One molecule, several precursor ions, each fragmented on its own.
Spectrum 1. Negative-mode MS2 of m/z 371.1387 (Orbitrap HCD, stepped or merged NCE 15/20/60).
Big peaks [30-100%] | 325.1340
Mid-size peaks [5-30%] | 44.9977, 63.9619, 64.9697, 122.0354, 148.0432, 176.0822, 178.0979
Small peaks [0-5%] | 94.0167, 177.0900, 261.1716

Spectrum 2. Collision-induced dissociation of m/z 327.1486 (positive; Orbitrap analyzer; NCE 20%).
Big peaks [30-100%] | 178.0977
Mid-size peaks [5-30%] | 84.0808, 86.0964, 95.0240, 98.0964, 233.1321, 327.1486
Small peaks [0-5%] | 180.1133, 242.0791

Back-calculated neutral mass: 326.1405 from 371.1387 as [M+HCOO]-, 326.1413 from 327.1486 as [M+H]+.
{"formula": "C14H22N4O3S", "fragments": "from the [M+H]+ precursor, 233.1321 C10H21N2O2S+, 178.0977 C9H12N3O+, 95.0240 C4H3N2O+, 86.0964 C5H12N+, 84.0808 C5H10N+", "smiles": "O=C(c1cn[nH]c1)N1CCC(S(=O)(=O)N2CCCCC2)CC1"}
